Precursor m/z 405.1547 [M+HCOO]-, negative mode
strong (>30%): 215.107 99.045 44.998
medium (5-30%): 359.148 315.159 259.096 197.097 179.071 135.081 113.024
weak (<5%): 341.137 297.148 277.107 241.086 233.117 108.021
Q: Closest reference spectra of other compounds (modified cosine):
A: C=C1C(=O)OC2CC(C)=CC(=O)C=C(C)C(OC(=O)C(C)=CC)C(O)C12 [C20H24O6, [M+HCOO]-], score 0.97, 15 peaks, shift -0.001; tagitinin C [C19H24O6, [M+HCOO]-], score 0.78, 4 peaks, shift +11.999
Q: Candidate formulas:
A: C20H24O6 (-2.2 ppm), C13H29FN2O4S2 (+3.4 ppm), C24H24OS (+4.8 ppm); 39 CHNOPSFCl formulas within 5 ppm
Q: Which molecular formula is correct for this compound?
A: C20H24O6
Q: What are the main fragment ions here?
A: 215.107 C14H15O2-; 99.045 C5H7O2-; 44.998 CHO2-
Q: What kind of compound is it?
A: Terpene lactones
Q: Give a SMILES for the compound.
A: C=C1C(=O)OC2C(OC(=O)C(C)=CC)C(C)=CC(=O)C=C(C)CC(O)C12
Q: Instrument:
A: Orbitrap ID-X
Q: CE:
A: 15% (normalized)
